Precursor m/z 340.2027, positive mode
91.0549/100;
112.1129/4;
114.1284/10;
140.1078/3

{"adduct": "[M+H]+", "candidate_formulas": "C12H27ClFN7O (+1.4 ppm), C20H25N3O2 (+2.2 ppm), C10H29N9S2 (-9.8 ppm); 29 CHNOPSFCl formulas within 10 ppm", "formula": "C20H25N3O2", "fragments": "114.1284 C7H16N+; 112.1129 C7H14N+; 91.0549 C7H7+", "rdbe": "10", "smiles": "CCC1CCCCN1C(=O)Nc1cccn(Cc2ccccc2)c1=O", "instrument": "Bruker timsTOF Pro 2", "collision_energy": "60 eV", "ccs": "186.8"}
